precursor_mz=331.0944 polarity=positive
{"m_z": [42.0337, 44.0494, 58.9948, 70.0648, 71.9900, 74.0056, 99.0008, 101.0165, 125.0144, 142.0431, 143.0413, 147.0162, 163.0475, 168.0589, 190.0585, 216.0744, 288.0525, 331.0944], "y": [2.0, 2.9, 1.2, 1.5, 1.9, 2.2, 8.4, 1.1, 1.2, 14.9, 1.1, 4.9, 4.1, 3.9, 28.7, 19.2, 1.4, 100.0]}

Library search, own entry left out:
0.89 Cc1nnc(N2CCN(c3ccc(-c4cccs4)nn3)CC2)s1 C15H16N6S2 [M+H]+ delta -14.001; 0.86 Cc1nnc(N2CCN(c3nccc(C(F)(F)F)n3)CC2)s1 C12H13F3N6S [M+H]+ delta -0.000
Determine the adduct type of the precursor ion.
[M+H]+
Formulas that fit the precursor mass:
C15H19ClO6 (+0.3 ppm), C12H13F3N6S (-1.0 ppm), C9H11F5N6O2 (+2.3 ppm), C15H20FO3PS (+5.0 ppm); 43 CHNOPSFCl formulas within 5 ppm
Determine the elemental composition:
C12H13F3N6S
Structure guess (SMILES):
Cc1nnc(N2CCN(c3cc(C(F)(F)F)ncn3)CC2)s1
Instrument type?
Orbitrap ID-X, MSn scans merged into one pseudo-MS2
Energy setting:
NCE 15/20/40/45/60 merged
